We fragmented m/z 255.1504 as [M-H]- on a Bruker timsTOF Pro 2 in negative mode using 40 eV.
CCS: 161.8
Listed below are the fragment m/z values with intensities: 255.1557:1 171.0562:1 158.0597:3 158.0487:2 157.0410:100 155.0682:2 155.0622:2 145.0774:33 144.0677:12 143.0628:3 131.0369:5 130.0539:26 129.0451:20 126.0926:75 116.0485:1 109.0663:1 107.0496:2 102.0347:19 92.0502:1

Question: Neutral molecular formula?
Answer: C16H20N2O
Question: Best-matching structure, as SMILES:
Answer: Cc1[nH]c2ccccc2c1NC(=O)CCC1(C)CC1
